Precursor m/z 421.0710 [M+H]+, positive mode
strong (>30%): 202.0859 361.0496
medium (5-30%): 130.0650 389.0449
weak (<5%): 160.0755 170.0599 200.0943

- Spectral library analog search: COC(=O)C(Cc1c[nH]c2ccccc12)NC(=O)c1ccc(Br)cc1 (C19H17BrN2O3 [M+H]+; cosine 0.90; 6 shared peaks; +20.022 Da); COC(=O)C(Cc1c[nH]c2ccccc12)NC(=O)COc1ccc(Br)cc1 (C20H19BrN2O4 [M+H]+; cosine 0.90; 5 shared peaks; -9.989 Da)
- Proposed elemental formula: C20H18Cl2N2O4
- Annotate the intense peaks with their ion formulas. 361.0496 C18H15Cl2N2O2+, 202.0859 C12H12NO2+, 130.0650 C9H8N+
- Any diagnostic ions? 130.0650 = indolylmethyl (quinolinium)
- Structure, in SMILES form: COC(=O)C(Cc1c[nH]c2ccccc12)NC(=O)COc1ccc(Cl)cc1Cl
- Instrument: Orbitrap ID-X
- Energy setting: NCE 20
